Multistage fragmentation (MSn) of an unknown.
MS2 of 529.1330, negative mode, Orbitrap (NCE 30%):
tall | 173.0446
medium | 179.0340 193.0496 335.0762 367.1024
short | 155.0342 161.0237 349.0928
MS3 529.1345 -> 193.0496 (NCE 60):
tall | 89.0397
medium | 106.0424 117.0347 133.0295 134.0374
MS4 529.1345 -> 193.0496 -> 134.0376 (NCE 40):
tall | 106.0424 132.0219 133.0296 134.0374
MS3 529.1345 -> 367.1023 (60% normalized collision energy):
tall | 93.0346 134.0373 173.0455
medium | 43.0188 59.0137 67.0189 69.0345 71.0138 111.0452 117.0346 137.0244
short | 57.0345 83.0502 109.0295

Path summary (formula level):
C26H25O12- -(C16H16O8)-> C10H9O4- -(C2H3O2)-> C8H6O2-
C26H25O12- -(C9H6O3)-> C17H19O9-
Ion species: [M-H]-. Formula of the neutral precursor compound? C26H26O12. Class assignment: Organooxygen compounds. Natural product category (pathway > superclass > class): Shikimates and Phenylpropanoids / Phenylpropanoids (C6-C3) / Cinnamic acids and derivatives. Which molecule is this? 4-Caffeoyl-5-feruloylquinic acid. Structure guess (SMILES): O=C(C=Cc1ccc(O)c(OC)c1)OC1CC(O)(C(=O)O)CC(O)C1OC(=O)C=Cc1ccc(O)c(O)c1.
